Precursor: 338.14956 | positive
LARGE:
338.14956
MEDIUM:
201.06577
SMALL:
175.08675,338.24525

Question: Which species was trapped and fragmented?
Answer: [M+H]+
Question: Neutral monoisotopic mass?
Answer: 337.1426
Question: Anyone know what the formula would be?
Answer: C19H19N3O3
Question: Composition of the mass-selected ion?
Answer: C19H20N3O3+
Question: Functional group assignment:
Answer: urea, benzene ring, pyridine, furan
Question: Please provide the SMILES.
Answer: CCOc1ccc(NC(=O)NCc2ccnc(-c3ccco3)c2)cc1
Question: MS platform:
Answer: Orbitrap ID-X
Question: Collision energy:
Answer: NCE 20%
